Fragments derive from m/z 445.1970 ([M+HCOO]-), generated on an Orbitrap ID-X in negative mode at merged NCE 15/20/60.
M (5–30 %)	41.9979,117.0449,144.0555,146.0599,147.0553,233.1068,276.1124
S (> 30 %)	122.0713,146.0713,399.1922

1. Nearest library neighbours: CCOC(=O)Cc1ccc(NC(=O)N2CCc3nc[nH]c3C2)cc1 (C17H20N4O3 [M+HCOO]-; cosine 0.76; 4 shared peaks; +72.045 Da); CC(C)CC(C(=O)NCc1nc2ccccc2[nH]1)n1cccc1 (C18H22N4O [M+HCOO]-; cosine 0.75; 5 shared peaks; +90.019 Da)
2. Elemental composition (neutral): C23H24N6O
3. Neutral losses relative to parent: CH2O2 (formic acid from the adduct) to 399.1922
4. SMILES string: Cc1cc(C)nc(NC(Cc2ccccc2)C(=O)NCc2nc3ccccc3[nH]2)n1
